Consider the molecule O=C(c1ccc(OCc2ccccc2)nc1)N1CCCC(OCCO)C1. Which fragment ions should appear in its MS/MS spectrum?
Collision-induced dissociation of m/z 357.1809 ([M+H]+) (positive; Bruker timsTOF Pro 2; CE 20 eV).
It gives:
over 30%: [91.055	186.092	357.182]
5 to 30%: [128.071	146.118	172.098	205.098	212.071	236.165]
up to 5%: [84.081	110.061	295.145]
